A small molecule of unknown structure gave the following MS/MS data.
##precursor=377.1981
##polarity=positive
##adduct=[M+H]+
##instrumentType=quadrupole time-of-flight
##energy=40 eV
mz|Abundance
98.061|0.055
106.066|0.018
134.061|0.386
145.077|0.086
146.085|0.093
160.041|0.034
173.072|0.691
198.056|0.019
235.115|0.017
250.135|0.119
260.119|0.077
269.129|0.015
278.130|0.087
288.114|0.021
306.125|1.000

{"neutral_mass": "376.1899", "neutral_losses": "C4H9N (pyrrolidine) to 306.125", "formula": "C22H24N4O2", "rdbe": "13", "groups": "amide, aniline nitrogen, benzene ring, pyridine, pyrrolidine, pyrimidine", "smiles": "N(Cc1cc(=O)n2cccc(C)c2n1)c1ccc(C(=O)N2CCCC2)cc1C"}
